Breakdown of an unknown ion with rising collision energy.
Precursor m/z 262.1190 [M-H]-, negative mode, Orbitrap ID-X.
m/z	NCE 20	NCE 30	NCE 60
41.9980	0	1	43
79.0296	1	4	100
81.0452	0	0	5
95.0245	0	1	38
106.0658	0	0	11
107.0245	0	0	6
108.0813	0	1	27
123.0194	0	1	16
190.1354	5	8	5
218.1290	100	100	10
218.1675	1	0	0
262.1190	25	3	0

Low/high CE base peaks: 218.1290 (C12H16N3O-) / 79.0296 (C4H3N2-).
formula: C13H17N3O3
smiles: O=C(NC(C(=O)O)C1CCCCC1)c1cnccn1
